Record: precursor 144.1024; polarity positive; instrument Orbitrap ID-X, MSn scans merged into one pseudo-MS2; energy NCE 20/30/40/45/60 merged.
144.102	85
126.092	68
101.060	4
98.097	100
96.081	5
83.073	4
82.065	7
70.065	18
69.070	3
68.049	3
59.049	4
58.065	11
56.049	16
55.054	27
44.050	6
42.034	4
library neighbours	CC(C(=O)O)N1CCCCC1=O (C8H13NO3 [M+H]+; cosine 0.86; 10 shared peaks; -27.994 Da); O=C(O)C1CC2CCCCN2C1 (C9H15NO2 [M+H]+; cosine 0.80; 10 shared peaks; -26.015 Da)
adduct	[M+H]+
neutral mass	143.0946
candidate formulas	C7H13NO2 (+3.5 ppm)
formula	C7H13NO2
fragments	126.092 C7H12NO+; 98.097 C6H12N+; 82.065 C5H8N+; 70.065 C4H8N+; 58.065 C3H8N+; 56.049 C3H6N+; 55.054 C4H7+; 44.050 C2H6N+
smiles	CC1NCCCC1C(=O)O
